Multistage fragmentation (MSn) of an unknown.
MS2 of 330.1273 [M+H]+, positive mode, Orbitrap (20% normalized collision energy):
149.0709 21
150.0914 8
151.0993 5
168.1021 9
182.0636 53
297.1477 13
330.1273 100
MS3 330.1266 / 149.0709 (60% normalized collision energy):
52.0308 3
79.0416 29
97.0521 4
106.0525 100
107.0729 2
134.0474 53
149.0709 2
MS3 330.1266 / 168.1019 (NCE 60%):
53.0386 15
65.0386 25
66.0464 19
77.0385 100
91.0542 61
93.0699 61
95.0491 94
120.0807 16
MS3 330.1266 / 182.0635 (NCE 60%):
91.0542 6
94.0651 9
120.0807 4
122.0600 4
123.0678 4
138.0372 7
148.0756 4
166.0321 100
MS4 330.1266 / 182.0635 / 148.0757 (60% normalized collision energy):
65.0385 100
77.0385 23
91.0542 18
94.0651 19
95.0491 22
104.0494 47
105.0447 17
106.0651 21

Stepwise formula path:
C17H20N3O2S+, minus C9H11NOS gives C8H9N2O+
C17H20N3O2S+, minus C8H8N2O gives C9H12NOS+, minus H2S gives C9H10NO+
{"formula": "C17H19N3O2S", "smiles": "COc1ccc2nc(SCc3ncc(C)c(OC)c3C)[nH]c2c1", "name": "Ufiprazole"}
